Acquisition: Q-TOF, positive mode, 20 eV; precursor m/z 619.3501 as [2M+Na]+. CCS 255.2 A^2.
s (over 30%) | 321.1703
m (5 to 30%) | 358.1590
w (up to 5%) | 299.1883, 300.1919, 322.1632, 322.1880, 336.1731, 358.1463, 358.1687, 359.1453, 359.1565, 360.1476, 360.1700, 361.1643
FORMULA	C17H22N4O
PRECURSOR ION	C34H44N8NaO2+
RDBE	9
